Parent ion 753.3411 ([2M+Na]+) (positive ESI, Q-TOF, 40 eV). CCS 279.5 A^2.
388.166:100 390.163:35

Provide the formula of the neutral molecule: C20H28ClNO3
